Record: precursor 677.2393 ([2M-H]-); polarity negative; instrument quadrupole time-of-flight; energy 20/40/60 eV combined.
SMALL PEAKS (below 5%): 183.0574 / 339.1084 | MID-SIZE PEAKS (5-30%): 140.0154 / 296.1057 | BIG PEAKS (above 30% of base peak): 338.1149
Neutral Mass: 339.1230
Formula: C15H18FN3O5
Rdbe: 8
Groups: carboxylic acid; amide; pyridine; morpholine; aryl fluoride
Smiles: CC(=O)N(CC(=O)O)CC1CN(C(=O)c2cncc(F)c2)CCO1
